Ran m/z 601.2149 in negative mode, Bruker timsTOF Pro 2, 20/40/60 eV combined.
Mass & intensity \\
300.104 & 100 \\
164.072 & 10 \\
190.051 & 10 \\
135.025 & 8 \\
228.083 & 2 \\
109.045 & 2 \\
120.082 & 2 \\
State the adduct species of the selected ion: [2M-H]-
Proposed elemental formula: C17H16FNO3
From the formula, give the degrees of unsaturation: 10
Tentative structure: O=C(O)CCc1ccc(NC(=O)Cc2ccc(F)cc2)cc1
